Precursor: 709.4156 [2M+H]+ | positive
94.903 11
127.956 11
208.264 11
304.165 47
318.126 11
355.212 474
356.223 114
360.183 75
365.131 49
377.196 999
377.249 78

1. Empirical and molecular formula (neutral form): C20H26N4O2
2. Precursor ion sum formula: C40H53N8O4+
3. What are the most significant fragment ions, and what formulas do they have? 355.212 C20H27N4O2+
4. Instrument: Bruker timsTOF Pro 2
5. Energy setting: 20/40/60 eV combined
6. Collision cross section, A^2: 262.5
